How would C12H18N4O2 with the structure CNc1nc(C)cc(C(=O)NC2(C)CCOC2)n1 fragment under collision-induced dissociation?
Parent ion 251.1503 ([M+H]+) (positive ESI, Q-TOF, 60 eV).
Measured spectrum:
(68.051,29) (78.035,93) (81.046,845) (82.041,42) (82.054,33)
(95.062,999) (105.045,35) (122.072,182) (123.080,25)
